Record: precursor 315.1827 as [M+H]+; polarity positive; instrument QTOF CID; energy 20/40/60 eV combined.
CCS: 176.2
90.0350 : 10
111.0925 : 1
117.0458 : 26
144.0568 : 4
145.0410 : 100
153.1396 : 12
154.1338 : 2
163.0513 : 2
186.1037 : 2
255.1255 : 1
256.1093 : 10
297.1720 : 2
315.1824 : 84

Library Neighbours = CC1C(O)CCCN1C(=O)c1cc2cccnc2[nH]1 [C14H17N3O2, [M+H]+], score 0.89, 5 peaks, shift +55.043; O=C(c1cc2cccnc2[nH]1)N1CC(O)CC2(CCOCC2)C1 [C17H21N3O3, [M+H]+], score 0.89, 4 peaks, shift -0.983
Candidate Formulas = C14H23FN4O3 (0.0 ppm), C15H27N2O3P (-1.6 ppm), C17H22N4O2 (+3.7 ppm), C12H28FN2O4P (-5.2 ppm), C9H26N6O4S (+5.7 ppm); 26 CHNOPSFCl formulas within 10 ppm
Formula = C17H22N4O2
Fragments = 256.1093 C14H14N3O2+; 153.1396 C9H17N2+; 145.0410 C8H5N2O+; 144.0568 C8H6N3+; 117.0458 C7H5N2+; 90.0350 C6H4N+
Smiles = CCCNC(=O)C1CCCN(C(=O)c2cn3ccccc3n2)C1
